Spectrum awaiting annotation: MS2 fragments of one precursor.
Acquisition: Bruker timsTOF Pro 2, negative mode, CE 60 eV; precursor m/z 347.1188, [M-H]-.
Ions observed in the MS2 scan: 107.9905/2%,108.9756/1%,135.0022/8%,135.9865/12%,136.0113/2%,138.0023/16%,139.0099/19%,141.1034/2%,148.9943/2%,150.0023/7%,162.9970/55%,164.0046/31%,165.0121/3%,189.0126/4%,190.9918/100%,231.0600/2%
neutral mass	348.1256
precursor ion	C16H19N4O3S-
fragments	190.9918 C8H3N2O2S-; 164.0046 C7H4N2OS-; 162.9970 C7H3N2OS-; 150.0023 C7H4NOS-; 135.0022 C6H3N2S-
formula	C16H20N4O3S
rdbe	9
groups	amide, methoxy, urea, benzene ring, piperidine, thiazole
smiles	c1ccc(OC)c2nc(NC(=O)N3CCC(CC(N)=O)CC3)sc12
